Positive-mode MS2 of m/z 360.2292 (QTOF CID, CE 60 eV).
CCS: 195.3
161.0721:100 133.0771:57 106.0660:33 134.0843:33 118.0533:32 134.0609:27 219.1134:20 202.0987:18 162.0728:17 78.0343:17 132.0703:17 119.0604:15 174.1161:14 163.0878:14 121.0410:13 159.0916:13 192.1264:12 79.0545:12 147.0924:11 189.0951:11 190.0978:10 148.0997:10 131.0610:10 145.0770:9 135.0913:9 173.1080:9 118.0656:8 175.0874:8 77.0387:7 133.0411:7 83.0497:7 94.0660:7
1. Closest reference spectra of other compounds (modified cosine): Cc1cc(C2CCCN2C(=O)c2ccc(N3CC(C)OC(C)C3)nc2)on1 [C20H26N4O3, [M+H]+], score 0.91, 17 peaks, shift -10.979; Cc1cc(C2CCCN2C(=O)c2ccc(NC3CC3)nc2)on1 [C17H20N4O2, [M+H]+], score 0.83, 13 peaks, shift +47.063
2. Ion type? [M+H]+
3. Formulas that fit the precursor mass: C17H30FN3O4 (-0.3 ppm), C10H30FN9O2S (-2.2 ppm), C20H29N3O3 (+2.9 ppm), C18H26FN7 (-4.0 ppm); 27 CHNOPSFCl formulas within 10 ppm
4. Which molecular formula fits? C20H29N3O3
5. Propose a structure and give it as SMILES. CC1CN(c2ccc(C(=O)N(CC3CCOC3)C3CC3)cn2)CC(C)O1
